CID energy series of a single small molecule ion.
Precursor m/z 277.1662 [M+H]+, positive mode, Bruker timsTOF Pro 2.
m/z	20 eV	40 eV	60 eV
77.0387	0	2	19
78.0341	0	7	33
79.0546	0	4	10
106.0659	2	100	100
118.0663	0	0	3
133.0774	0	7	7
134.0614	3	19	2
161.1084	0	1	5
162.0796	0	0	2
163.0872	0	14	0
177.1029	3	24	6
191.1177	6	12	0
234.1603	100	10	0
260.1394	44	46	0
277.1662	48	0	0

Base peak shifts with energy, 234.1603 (C13H20N3O+) first, then 106.0659 (C7H8N+) at the top of the ramp.
- Assign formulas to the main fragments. 260.1394 C14H18N3O2+, 234.1603 C13H20N3O+, 191.1177 C11H15N2O+, 177.1029 C10H13N2O+, 163.0872 C9H11N2O+, 134.0614 C8H8NO+, 106.0659 C7H8N+, 78.0341 C5H4N+
- Identify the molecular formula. C14H20N4O2
- Which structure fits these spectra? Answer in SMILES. CCc1cccnc1C(=O)N1CCCN(C(N)=O)CC1
